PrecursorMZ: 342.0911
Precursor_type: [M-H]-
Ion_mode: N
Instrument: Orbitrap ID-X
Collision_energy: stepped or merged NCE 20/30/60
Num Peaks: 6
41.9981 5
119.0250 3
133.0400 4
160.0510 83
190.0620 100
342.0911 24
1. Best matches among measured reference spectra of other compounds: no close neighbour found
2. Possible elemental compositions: C11H20Cl2FN5O2 (+1.7 ppm), C17H17N3O3S (-2.0 ppm), C13H20ClF2NO5 (-4.2 ppm); 43 CHNOPSFCl formulas within 5 ppm
3. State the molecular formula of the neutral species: C17H17N3O3S
4. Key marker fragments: 41.9981 = cyanate
5. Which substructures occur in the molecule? pyridine, thiophene
6. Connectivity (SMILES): Cc1ccc(CCc2nc(-c3cc4c([nH]c3=O)CCOC4)no2)s1
